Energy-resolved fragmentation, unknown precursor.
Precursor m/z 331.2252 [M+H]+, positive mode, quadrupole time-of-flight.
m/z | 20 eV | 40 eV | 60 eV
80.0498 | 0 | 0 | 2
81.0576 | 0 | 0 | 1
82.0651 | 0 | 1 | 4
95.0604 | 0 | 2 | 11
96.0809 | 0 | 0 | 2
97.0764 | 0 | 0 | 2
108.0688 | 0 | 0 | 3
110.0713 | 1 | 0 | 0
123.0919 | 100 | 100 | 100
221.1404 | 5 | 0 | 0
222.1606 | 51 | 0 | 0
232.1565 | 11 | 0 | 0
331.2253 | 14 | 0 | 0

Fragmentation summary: 222.1606 C12H20N3O+; 123.0919 C7H11N2+; 95.0604 C5H7N2+. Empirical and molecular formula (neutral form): C17H26N6O. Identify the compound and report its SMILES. CCc1nn(C)cc1CN1CC(OC)CC1c1nnc2n1CCC2.
